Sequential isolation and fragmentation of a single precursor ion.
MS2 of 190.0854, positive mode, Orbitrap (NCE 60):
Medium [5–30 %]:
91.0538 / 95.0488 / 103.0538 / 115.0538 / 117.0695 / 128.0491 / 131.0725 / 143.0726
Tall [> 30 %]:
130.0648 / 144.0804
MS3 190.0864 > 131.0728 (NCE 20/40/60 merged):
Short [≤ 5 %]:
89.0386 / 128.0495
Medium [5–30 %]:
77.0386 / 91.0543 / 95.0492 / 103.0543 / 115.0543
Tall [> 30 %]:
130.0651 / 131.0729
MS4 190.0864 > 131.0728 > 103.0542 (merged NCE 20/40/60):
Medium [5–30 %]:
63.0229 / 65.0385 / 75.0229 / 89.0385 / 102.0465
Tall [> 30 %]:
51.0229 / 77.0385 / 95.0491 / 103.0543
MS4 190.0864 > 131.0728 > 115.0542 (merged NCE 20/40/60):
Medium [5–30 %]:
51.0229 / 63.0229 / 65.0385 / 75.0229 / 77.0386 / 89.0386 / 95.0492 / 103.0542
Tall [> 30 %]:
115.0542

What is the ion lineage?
C11H12NO2+ -(C2H3O2)-> C9H9N+ -(CH2N)-> C8H7+
C11H12NO2+ -(C2H3O2)-> C9H9N+ -(H2N)-> C9H7+
- Adduct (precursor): [M+H]+
- Formula: C11H11NO2
- SMILES: Cc1cc2ccccc2n1CC(=O)O
